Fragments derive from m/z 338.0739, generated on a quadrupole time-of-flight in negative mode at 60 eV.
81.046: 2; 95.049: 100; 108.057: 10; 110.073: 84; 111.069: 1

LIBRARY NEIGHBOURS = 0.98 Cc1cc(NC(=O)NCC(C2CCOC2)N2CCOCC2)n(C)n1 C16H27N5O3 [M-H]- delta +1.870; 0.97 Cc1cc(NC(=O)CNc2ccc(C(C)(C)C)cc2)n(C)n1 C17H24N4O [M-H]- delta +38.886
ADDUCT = [M-H]-
NEUTRAL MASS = 339.0808
CANDIDATE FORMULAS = C15H18ClN3O2S (+1.0 ppm), C12H22Cl2F3NS (+2.8 ppm), C12H13F4N3O4 (-9.0 ppm); 90 CHNOPSFCl formulas within 10 ppm
FORMULA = C15H18ClN3O2S
FRAGMENTS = 110.073 C5H8N3-, 108.057 C5H6N3-
GROUPS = amide; methoxy; thioether; benzene ring; pyrazole; aryl chloride
SMILES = COc1ccc(Cl)c(CSCC(=O)Nc2cc(C)nn2C)c1
